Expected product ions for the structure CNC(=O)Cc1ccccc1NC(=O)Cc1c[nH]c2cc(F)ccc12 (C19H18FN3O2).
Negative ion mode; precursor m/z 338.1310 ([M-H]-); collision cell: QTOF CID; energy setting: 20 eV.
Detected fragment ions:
{"data": [[338.1313,100],[174.0363,75],[132.0458,51],[307.0898,37],[281.1100,24],[163.0880,11],[146.0412,9],[106.0670,8],[148.0571,4],[263.0992,3]]}
